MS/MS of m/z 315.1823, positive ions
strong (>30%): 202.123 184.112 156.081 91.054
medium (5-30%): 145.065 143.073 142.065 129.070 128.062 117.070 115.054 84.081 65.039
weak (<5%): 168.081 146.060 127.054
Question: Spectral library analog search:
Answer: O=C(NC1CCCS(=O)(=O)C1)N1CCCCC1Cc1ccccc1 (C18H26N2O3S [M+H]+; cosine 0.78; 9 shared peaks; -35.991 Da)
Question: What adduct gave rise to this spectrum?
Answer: [M+H]+
Question: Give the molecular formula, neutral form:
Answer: C17H22N4O2
Question: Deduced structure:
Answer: Cc1noc(CNC(=O)N2CCCCC2Cc2ccccc2)n1
Question: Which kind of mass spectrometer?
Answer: Orbitrap ID-X, MSn scans merged into one pseudo-MS2
Question: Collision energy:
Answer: NCE 15/20/30/40/60 merged
